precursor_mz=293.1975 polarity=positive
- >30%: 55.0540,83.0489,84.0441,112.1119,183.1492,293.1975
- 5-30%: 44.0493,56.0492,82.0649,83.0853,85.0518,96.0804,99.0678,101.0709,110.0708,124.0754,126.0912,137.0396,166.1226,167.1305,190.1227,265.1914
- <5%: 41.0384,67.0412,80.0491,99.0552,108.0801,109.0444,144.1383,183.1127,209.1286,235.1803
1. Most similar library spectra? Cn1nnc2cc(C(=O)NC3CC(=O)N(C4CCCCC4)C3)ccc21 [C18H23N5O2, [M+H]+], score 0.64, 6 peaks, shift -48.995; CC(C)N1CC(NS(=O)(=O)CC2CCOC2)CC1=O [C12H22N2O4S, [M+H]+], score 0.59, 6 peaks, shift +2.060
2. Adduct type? [M+H]+
3. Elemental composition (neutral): C15H24N4O2
4. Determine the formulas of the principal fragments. 166.1226 C10H16NO+; 126.0912 C7H12NO+; 112.1119 C7H14N+; 84.0441 C4H6NO+; 83.0853 C6H11+; 83.0489 C5H7O+; 56.0492 C3H6N+; 55.0540 C4H7+
5. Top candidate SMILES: O=C1C(n2cc(CCCO)nn2)CCN1C1CCCCC1
6. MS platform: Orbitrap ID-X
7. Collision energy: merged NCE 20/30/60
